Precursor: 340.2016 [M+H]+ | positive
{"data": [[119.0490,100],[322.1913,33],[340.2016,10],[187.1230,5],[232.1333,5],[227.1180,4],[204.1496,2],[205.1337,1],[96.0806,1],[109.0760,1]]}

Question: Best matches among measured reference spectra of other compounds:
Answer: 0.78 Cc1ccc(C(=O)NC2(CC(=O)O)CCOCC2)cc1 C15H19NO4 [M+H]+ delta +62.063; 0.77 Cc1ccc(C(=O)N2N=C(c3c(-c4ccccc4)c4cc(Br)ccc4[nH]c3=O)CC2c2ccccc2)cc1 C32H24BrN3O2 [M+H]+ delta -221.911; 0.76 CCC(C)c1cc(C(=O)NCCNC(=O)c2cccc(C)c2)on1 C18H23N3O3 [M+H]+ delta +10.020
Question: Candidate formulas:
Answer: C12H29N5O4S (+0.9 ppm), C20H25N3O2 (-1.0 ppm), C15H25F4N3O (+2.8 ppm); 14 CHNOPSFCl formulas within 5 ppm
Question: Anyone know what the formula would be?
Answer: C20H25N3O2
Question: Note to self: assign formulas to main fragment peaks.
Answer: 322.1913 C20H24N3O+; 232.1333 C14H18NO2+; 227.1180 C14H15N2O+; 187.1230 C12H15N2+; 119.0490 C8H7O+
Question: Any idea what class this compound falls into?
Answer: Benzenoids > Benzene and substituted derivatives > Anilides
Question: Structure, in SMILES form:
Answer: Cc1ccc(C(=O)NCCCCCC(=O)Nc2ccccc2N)cc1
Question: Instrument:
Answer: Orbitrap ID-X
Question: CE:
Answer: NCE 20%
